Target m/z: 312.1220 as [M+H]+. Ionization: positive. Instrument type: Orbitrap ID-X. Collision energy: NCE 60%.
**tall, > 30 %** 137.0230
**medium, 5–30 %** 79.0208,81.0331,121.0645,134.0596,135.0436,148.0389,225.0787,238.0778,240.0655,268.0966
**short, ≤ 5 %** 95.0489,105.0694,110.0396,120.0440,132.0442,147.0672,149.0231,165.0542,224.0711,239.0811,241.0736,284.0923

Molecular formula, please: C18H17NO4. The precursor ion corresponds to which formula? C18H18NO4+. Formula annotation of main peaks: 240.0655 C14H10NO3+; 148.0389 C8H6NO2+; 135.0436 C8H7O2+; 121.0645 C8H9O+; 81.0331 C5H5O+. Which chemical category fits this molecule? Benzenoids / Phenol ethers. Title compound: 5-ethoxy-2-[4-(4-methoxyphenyl)-1,2-oxazol-5-yl]phenol. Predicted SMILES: CCOc1ccc(-c2oncc2-c2ccc(OC)cc2)c(O)c1.
